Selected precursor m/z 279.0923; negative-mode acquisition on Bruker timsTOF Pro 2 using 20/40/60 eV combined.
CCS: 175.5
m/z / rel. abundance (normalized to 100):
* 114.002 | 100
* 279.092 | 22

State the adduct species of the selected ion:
[M-H]-
Candidate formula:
C12H16N4O2S
Give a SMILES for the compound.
Cc1cc(NC(=O)CCn2c(C)csc2=O)n(C)n1
